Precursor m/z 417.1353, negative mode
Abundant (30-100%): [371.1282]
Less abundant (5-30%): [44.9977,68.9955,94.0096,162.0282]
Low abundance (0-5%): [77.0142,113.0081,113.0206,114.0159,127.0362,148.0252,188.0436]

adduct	[M+HCOO]-
candidate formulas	C13H22F6O5 (-0.1 ppm), C17H26ClN2O3P (+0.4 ppm), C17H17F5N4 (-0.6 ppm), C12H20F4N6OS (+4.2 ppm), C10H23ClFN8O2P (+4.5 ppm); 50 CHNOPSFCl formulas within 5 ppm
formula	C17H17F5N4
smiles	Fc1ccc(CN2CCC(Nc3ccc(C(F)(F)F)nn3)CC2)cc1F
instrument	Orbitrap ID-X, MSn scans merged into one pseudo-MS2
collision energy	merged NCE 15/20/40/60
